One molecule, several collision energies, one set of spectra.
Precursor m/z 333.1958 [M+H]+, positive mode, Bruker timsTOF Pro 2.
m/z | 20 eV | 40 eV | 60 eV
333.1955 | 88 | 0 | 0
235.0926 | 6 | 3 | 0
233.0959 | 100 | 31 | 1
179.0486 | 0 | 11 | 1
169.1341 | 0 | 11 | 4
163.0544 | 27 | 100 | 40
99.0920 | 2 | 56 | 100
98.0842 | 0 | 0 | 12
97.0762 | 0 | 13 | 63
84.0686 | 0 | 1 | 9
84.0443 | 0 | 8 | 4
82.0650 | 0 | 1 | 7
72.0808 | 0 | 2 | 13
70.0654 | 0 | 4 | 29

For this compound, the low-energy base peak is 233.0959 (C9H17N2O3S+) and the high-energy base peak is 99.0920 (C5H11N2+).
formula	C14H28N4O3S
smiles	CN1CCN(S(=O)(=O)N2CCC(N3CCOCC3)CC2)CC1
